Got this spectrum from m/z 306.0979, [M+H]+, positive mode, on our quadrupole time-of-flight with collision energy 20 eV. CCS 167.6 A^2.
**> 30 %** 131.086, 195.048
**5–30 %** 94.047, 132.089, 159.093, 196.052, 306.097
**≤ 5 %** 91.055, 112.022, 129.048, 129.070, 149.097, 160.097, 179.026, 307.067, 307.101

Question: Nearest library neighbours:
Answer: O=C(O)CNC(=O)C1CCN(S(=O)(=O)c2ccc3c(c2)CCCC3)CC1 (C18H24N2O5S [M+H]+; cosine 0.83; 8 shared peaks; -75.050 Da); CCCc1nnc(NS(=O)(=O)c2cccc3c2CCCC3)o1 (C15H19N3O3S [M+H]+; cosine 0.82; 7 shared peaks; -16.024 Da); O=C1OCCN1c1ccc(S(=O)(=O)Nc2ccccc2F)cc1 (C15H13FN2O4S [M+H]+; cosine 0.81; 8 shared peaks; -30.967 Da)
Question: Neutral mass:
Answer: 305.0897
Question: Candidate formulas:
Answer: C13H17F2NO3S (+3.0 ppm), C10H17Cl2N7 (-5.3 ppm), C12H19NO6S (-8.8 ppm); 44 CHNOPSFCl formulas within 10 ppm
Question: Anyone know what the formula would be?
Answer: C13H17F2NO3S
Question: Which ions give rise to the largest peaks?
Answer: 112.022 C5H6NS+, 94.047 C3H6F2N+, 91.055 C7H7+
Question: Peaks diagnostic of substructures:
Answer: 91.055 = benzyl/tropylium
Question: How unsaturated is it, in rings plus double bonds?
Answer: 5
Question: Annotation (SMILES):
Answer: O=S(=O)(NCC(F)(F)CO)c1ccc2c(c1)CCCC2
